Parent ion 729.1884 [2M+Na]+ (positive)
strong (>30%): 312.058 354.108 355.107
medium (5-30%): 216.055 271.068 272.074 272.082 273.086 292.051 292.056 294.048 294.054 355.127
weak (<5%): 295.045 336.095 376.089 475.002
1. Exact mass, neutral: 353.0987
2. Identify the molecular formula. C16H14F3N3O3
3. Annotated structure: Cc1cc(-c2nc(-c3ccc(OC(C)C)cc3C(F)(F)F)no2)no1
4. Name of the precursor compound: 5-(5-methyl-1,2-oxazol-3-yl)-3-[4-(propan-2-yloxy)-2-(trifluoromethyl)phenyl]-1,2,4-oxadiazole
5. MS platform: Bruker timsTOF Pro 2
6. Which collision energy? 40 eV
7. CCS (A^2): 246.9
